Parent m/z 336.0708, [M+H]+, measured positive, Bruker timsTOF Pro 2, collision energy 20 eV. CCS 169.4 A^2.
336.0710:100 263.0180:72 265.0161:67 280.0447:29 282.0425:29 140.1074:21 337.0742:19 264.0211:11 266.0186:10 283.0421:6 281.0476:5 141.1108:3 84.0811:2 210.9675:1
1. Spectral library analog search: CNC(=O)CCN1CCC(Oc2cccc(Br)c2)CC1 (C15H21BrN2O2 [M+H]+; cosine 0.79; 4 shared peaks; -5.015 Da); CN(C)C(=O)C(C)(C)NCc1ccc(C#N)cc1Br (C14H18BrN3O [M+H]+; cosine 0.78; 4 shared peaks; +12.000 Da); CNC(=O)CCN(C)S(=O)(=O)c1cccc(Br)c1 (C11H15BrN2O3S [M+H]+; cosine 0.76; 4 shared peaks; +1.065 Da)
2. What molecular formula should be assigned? C15H18BrN3O
3. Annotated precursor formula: C15H19BrN3O+
4. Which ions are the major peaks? 280.0447 C12H15BrN3+, 263.0180 C12H12BrN2+, 140.1074 C8H14NO+
5. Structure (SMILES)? N1(c2ccc(Br)cc2C#N)CCCC(NC(=O)CC)C1
